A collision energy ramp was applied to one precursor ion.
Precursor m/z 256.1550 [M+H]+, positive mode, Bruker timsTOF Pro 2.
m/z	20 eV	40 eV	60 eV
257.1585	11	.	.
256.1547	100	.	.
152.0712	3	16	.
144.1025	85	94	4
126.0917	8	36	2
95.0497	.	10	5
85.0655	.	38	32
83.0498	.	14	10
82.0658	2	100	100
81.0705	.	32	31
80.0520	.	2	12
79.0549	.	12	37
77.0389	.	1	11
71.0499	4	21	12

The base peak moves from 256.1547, C13H22NO4+, at the lowest energy to 82.0658, C5H8N+, at the highest.
FRAGMENTS	152.0712 C8H10NO2+, 144.1025 C7H14NO2+, 126.0917 C7H12NO+, 95.0497 C6H7O+, 85.0655 C5H9O+, 83.0498 C5H7O+, 82.0658 C5H8N+, 81.0705 C6H9+
FORMULA	C13H21NO4
SMILES	O=C(O)CC1CCN(C(=O)CC2CCCO2)CC1
NAME	2-{1-[2-(oxolan-2-yl)acetyl]piperidin-4-yl}acetic acid
